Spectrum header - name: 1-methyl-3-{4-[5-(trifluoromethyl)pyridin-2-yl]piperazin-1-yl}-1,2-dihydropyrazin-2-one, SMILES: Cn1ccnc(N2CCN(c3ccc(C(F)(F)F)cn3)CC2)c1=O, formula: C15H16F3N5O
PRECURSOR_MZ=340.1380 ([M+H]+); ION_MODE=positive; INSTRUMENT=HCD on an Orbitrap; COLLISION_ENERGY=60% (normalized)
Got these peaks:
97.0759=9%, 125.0708=43%, 135.0552=7% <C7H7N2O+>, 152.0817=69% <C7H10N3O+>, 162.0525=9%, 164.0317=8%, 189.0634=100% <C8H8F3N2+>, 215.0791=11% <C10H10F3N2+>
